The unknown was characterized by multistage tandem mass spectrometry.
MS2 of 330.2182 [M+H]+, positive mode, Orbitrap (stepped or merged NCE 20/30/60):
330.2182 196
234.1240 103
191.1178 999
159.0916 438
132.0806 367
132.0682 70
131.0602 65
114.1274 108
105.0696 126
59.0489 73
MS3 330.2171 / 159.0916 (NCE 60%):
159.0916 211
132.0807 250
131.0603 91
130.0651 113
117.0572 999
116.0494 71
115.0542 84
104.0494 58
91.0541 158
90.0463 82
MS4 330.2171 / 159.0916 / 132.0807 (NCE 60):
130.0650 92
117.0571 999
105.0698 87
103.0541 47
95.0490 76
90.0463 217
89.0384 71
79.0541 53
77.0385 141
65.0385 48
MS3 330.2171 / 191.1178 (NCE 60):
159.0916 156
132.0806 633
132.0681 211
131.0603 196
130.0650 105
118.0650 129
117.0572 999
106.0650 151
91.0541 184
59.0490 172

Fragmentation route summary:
C19H28N3O2+, minus C9H17NO2 gives C10H11N2+, minus CHN gives C9H10N+
C19H28N3O2+, minus C8H13NO gives C11H15N2O+
1. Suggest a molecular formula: C19H27N3O2
2. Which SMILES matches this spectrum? COCCn1cc(NC(=O)NC2CCCCC2C)c2ccccc21
